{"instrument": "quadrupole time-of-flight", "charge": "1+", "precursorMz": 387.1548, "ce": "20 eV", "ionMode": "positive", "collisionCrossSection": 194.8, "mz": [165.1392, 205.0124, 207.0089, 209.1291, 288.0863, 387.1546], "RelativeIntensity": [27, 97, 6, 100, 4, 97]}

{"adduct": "[M+H]+", "formula": "C21H23FN2O2S", "smiles": "O=C(c1ccc(-c2ccc(F)cc2)s1)N1CCC(N2CCCCC2=O)CC1"}
